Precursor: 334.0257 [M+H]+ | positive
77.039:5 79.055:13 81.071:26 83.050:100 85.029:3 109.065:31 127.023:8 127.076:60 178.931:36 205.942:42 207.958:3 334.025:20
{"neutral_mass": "333.0176", "formula": "C13H14BrF2NO2", "fragments": "205.942 C6H3BrF2N+, 127.076 C7H11O2+, 109.065 C7H9O+, 83.050 C5H7O+, 81.071 C6H9+", "smiles": "c1(NC(=O)CCC2CCOC2)cc(Br)c(F)cc1F", "name": "N-(5-bromo-2,4-difluorophenyl)-3-(oxolan-3-yl)propanamide", "instrument": "Bruker timsTOF Pro 2", "collision_energy": "stepped 20/40/60 eV"}
